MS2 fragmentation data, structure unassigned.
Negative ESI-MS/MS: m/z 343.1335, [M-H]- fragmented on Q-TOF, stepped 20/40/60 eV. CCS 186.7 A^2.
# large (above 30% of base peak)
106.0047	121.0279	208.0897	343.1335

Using [M-H]-, the arithmetic 343.1335 + 1.0073 gives 344.1408 Da for M.
Of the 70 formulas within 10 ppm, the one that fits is C18H21ClN4O (+1.1 ppm, RDBE 10).
Annotated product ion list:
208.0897 C12H15ClN-, loss of C6H5N3O
106.0047 C4N3O-, loss of C14H20ClN
Each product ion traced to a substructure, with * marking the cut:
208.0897 *C(c1ccccc1Cl)N1CCCCC1
106.0047 *Nc1oc(*)nc1C#N
The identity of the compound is Cc1nc(C#N)c(NCC(c2ccccc2Cl)N2CCCCC2)o1, formula C18H21ClN4O.
